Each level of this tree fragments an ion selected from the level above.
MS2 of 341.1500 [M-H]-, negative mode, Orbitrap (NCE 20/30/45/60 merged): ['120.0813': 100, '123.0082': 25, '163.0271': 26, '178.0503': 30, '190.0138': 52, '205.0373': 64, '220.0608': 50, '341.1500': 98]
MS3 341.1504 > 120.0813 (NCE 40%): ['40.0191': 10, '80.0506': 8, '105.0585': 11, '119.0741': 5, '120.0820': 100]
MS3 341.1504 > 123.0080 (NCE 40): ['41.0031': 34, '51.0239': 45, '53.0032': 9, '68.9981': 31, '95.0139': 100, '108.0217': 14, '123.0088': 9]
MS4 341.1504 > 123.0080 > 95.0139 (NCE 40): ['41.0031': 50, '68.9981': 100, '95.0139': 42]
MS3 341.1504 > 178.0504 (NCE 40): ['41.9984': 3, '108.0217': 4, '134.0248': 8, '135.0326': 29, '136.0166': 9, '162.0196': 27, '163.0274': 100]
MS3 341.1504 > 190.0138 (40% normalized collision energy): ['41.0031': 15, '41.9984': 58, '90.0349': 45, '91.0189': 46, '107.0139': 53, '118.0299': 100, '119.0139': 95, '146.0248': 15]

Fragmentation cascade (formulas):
C19H21N2O4- -(C11H11NO4)-> C8H10N-
C19H21N2O4- -(C10H13NO)-> C9H8NO3-
FORMULA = C19H22N2O4
SMILES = COc1ccc(C(=O)NCC(=O)Nc2cc(C)cc(C)c2)cc1OC
